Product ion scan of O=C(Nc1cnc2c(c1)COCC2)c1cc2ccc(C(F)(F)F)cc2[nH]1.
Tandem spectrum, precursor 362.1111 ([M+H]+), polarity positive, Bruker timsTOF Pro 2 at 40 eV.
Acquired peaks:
{151.0873, 1000}, {177.0666, 881} C9H9N2O2+, {147.0561, 337}, {121.0767, 165}, {362.1124, 104} C18H15F3N3O2+, {332.1012, 37} C17H13F3N3O+, {186.0532, 32} C9H7F3N+, {212.0322, 25} C10H5F3NO+
